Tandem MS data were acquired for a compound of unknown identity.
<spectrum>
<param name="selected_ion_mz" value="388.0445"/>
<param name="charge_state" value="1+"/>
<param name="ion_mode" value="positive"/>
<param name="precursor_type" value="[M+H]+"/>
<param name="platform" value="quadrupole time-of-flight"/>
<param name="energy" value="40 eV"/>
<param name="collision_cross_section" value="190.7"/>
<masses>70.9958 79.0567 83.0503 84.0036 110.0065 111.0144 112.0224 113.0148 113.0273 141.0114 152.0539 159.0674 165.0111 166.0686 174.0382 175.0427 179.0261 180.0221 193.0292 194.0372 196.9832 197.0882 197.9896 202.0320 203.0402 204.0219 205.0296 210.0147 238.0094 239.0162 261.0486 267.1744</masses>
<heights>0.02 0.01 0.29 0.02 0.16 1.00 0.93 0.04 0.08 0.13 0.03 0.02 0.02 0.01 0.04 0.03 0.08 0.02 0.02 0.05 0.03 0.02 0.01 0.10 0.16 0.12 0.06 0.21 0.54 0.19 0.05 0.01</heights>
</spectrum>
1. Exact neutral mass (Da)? 387.0366
2. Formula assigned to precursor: C16H19ClNO4S2+
3. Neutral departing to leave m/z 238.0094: C5H10O3S
4. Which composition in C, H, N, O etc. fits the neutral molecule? C16H18ClNO4S2
5. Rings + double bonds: 8
6. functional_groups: benzene ring; thiazole; aryl chloride
7. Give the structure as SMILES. C1(S(=O)(=O)Cc2csc(COc3ccc(Cl)cc3)n2)CCOCC1
